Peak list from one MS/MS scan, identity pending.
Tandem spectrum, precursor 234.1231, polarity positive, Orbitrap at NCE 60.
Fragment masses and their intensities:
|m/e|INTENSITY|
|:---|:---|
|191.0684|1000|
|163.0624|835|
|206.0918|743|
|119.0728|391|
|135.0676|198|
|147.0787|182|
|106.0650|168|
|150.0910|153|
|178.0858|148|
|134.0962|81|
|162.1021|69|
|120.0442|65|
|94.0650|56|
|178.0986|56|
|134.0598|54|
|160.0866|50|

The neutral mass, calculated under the [M+H]+ assumption, is 234.1231 - 1.0073 = 233.1158 Da.
A 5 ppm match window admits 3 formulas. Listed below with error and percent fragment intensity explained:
C7H16ClN7 +1.1 ppm, 1%
C12H15N3O2 -2.6 ppm, 100%
C7H15F4N3O +3.0 ppm, 0%
m/z 147.0787 -> C8H9N3+ (from C12H15N3O2); no match within C7H16ClN7.
C12H15N3O2 (-2.6 ppm, RDBE 7) gives the best fit to the product ions.
Candidate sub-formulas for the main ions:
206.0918 C10H12N3O2+, loss of ethylene (C2H4)
191.0684 C9H9N3O2+, loss of C3H7
162.1021 C9H12N3+, loss of C3H4O2
160.0866 C9H10N3+, loss of C3H6O2
147.0787 C8H9N3+, loss of C4H7O2
Hence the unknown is CCc1cc(C(=O)O)c2c(C)nn(CC)c2n1, corresponding to C12H15N3O2.
